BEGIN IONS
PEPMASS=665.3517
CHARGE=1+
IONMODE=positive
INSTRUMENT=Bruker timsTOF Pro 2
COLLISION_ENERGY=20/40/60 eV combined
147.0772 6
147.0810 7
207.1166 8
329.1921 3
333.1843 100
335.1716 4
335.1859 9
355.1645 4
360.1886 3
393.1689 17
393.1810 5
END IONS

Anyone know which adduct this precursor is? [2M+H]+. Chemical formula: C18H24N2O4. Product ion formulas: 147.0810 C10H11O+. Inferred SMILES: CCCc1ccc(C(=O)NC2CCCCN(CC(=O)O)C2=O)cc1.
